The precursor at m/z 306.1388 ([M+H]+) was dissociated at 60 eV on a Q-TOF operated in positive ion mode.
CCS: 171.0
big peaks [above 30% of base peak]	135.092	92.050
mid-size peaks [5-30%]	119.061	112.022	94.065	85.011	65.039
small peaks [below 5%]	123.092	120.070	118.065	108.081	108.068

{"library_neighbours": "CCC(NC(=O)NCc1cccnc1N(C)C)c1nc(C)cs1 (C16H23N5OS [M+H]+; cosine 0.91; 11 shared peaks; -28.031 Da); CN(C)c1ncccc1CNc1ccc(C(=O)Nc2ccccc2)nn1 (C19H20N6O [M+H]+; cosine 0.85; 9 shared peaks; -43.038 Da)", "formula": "C14H19N5OS", "smiles": "Cc1cnc(CNC(=O)NCc2cccnc2N(C)C)s1", "name": "1-{[2-(dimethylamino)pyridin-3-yl]methyl}-3-[(5-methyl-1,3-thiazol-2-yl)methyl]urea"}
